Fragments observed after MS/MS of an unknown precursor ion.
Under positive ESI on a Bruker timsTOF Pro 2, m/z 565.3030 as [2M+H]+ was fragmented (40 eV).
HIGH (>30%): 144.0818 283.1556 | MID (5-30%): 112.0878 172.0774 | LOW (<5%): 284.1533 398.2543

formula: C16H18N4O
groups: amide, benzene ring, indole, pyrazole
smiles: CCc1cc(NC(=O)Cc2cn(C)c3ccccc23)[nH]n1
